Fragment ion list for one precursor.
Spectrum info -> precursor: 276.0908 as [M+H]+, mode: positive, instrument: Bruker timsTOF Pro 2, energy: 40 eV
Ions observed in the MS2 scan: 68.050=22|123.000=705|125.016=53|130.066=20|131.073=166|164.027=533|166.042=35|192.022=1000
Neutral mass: 275.0825
Which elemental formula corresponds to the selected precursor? C14H15ClN3O+
Loss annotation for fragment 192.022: C4H8N2
Formula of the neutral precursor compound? C14H14ClN3O
Putative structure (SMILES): CC(CC#N)NC(=O)c1c(Cl)c2ccccc2n1C
